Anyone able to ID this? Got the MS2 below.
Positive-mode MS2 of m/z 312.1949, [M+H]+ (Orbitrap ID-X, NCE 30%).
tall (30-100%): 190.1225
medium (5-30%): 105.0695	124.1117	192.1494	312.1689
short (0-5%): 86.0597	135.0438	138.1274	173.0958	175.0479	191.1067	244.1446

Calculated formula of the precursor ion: C20H26NO2+
m/z 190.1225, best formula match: C12H16NO+
Which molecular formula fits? C20H25NO2
Proposed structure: Cc1ccc(OCCCC(=O)NCCc2ccccc2)c(C)c1
